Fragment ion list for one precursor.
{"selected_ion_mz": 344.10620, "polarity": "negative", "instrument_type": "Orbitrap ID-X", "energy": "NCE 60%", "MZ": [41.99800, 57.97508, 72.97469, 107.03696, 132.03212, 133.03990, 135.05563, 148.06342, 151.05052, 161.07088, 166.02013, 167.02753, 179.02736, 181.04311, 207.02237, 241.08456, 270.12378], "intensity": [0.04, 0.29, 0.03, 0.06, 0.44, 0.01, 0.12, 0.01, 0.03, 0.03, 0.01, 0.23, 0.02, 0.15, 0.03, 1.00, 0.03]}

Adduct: [M-H]-
Neutral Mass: 345.1147
Precursor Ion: C17H18N3O3S-
Fragments: 181.04311 C8H9N2OS-; 167.02753 C7H7N2OS-; 135.05563 C7H7N2O-; 107.03696 C6H5NO-; 57.97508 CNS-
Diagnostic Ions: 41.99800 = cyanate
Formula: C17H19N3O3S
Rdbe: 10
Groups: amide, thioether, benzene ring, pyrimidine
Smiles: CCOc1ccc(NC(=O)CSc2nc(=O)c3c([nH]2)CCC3)cc1
